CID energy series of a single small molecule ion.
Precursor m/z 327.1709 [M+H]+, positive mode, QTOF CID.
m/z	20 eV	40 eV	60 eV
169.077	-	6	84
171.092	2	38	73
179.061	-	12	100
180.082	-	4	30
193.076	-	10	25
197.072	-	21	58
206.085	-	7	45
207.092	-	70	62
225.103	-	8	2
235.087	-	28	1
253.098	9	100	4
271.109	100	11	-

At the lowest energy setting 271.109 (C15H15N2O3+) is the base peak; at the highest, 179.061 (C12H7N2+) is.
FRAGMENTS: 271.109 C15H15N2O3+, 253.098 C15H13N2O2+, 235.087 C15H11N2O+, 207.092 C14H11N2+, 206.085 C14H10N2+, 197.072 C12H9N2O+, 193.076 C13H9N2+, 179.061 C12H7N2+
FORMULA: C19H22N2O3
SMILES: C(=O)(CCC(=O)Nc1ccccc1-c1ccncc1)OC(C)(C)C
